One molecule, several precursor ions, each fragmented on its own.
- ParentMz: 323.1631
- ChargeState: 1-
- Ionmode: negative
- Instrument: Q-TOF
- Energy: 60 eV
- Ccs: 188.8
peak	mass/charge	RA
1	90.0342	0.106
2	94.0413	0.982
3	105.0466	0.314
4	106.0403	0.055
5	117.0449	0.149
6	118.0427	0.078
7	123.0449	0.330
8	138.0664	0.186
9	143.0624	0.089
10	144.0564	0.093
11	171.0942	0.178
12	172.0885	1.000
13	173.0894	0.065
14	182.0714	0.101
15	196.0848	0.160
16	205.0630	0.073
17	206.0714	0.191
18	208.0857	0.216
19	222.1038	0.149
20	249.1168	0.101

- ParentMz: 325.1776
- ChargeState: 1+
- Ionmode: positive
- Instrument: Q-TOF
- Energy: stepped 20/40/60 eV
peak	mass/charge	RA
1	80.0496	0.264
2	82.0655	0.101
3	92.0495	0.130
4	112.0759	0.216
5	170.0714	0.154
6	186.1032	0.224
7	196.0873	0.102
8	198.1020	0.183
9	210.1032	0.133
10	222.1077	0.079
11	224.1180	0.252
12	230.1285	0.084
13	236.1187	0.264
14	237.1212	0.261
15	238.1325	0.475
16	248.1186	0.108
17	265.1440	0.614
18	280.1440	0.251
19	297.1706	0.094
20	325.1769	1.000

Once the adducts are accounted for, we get 324.1704 from 323.1631 as [M-H]-; 324.1703 from 325.1776 as [M+H]+.
Question: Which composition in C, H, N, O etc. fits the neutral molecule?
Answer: C17H20N6O
Question: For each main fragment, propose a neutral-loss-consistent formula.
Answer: from the [M-H]- precursor, 208.0857 C13H10N3-, 172.0885 C10H10N3-, 138.0664 C6H8N3O-, 105.0466 C6H5N2-, 94.0413 C4H4N3-
Question: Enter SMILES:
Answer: COC1CN(c2nc3c(cc2C#N)CCCC3)CC1c1c[nH]nn1
